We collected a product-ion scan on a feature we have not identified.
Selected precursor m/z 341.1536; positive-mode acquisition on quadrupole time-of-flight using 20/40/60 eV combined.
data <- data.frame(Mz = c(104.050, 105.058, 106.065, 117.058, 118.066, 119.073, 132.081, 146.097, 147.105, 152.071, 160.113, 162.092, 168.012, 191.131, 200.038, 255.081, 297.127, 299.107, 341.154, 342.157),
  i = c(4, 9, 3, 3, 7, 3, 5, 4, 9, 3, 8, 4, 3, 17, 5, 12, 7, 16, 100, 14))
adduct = [M+H]+
formula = C16H24N2O4S
smiles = C1C(CC)OCCN1c1ccc(S(=O)(=O)N2CCOCC2)cc1
